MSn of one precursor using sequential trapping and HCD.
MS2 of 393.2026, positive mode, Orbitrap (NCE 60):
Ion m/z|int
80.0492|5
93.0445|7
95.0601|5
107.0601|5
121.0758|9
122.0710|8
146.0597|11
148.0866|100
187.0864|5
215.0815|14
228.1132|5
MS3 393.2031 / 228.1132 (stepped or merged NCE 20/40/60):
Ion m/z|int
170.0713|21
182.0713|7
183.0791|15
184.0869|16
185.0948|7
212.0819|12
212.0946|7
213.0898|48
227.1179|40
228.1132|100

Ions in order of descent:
C21H25N6O2+, minus C8H11N3O gives C13H14N3O+
- Anyone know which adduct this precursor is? [M+H]+
- Deduce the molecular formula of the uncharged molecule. C21H24N6O2
- Annotation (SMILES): COc1cccc(-c2cc(C(=O)N(C)C3CN(c4ccc(C)nn4)C3)n(C)n2)c1
